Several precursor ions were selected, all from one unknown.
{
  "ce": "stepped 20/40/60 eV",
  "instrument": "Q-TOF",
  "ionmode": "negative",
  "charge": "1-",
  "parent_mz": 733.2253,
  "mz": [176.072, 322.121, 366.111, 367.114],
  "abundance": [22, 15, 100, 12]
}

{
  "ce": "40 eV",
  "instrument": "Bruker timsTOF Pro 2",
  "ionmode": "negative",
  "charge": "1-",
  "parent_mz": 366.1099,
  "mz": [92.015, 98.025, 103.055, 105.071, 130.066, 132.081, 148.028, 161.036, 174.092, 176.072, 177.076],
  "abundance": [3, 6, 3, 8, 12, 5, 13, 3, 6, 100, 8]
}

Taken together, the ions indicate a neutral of 367.1163 from 733.2253 as [2M-H]-; 367.1172 from 366.1099 as [M-H]-.
{"formula": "C19H17N3O5", "fragments": "from the [2M-H]- precursor, 366.111 C19H16N3O5-, 322.121 C18H16N3O3-, 176.072 C10H10NO2-", "smiles": "O=C(O)C1Cc2ccccc2CN1C(=O)CCc1nc(-c2ccoc2)no1"}
